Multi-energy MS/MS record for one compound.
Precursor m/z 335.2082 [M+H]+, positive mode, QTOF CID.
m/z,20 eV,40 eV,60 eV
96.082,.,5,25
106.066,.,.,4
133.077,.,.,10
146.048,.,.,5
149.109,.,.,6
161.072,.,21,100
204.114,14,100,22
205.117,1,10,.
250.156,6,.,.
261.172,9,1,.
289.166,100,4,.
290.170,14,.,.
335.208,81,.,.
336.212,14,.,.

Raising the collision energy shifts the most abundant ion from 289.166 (C15H21N4O2+) to 161.072 (C9H9N2O+).
For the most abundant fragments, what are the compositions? 289.166 C15H21N4O2+, 204.114 C11H14N3O+, 161.072 C9H9N2O+, 133.077 C8H9N2+, 96.082 C6H10N+
Predicted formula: C17H26N4O3
Report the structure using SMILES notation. CCOC(=O)c1[nH]c(C2CCN(CC(=O)NC3CC3)CC2)nc1C
